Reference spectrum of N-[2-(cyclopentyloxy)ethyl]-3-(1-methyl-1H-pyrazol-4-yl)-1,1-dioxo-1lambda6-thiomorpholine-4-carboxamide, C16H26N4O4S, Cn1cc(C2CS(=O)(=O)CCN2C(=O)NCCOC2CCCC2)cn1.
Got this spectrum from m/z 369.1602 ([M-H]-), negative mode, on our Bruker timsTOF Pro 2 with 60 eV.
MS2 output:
{95.062 / 999 | 81.046 / 887 | 80.038 / 859 | 63.962 / 846 | 83.049 / 197 | 65.013 / 169 | 122.073 / 96 | 105.035 / 62 | 65.017 / 51 | 253.104 / 49 | 105.045 / 36 | 162.079 / 30}
